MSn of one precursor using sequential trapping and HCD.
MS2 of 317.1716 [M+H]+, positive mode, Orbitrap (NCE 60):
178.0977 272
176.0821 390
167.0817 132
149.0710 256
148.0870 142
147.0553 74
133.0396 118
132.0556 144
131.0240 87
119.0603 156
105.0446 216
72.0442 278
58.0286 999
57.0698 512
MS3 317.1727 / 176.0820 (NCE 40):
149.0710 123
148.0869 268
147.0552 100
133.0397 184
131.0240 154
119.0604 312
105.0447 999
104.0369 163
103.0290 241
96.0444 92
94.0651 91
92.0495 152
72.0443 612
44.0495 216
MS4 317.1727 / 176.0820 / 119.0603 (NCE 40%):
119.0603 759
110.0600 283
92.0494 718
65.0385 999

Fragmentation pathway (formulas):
C15H21N6O2+, minus C6H11N3O gives C9H10N3O+, minus C2H3NO gives C7H7N2+
Molecular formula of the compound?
C15H20N6O2
Please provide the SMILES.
CN(C)C(=O)c1ccnc(NC(=O)c2cn(C(C)(C)C)nn2)c1
